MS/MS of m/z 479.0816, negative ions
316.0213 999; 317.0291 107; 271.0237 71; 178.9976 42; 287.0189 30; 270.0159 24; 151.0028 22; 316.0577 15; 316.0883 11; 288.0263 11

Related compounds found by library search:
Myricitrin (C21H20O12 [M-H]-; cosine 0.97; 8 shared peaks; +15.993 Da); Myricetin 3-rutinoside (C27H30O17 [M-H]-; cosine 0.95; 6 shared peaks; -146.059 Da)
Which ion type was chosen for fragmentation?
[M-H]-
Candidate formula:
C21H20O13
Exercise: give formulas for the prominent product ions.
317.0291 C15H9O8-; 316.0213 C15H8O8-; 271.0237 C14H7O6-
Biosynthetic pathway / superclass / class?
Shikimates and Phenylpropanoids > Flavonoids
Identify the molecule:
myricetin-3-O-hexoside
Structural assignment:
O=c1c(OC2OC(CO)C(O)C(O)C2O)c(-c2cc(O)c(O)c(O)c2)oc2cc(O)cc(O)c12
What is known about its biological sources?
Betula pubescens, Betula pendula and others
Which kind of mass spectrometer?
Orbitrap ID-X
Energy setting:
NCE 45%
